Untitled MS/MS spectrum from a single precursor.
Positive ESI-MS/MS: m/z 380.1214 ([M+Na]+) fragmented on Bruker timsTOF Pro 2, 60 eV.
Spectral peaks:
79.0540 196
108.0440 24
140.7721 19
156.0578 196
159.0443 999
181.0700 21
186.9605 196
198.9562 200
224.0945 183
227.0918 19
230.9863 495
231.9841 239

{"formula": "C18H19N3O5", "smiles": "COCc1nc(C2COCCN2C(=O)c2c(C)oc3ccccc23)no1"}
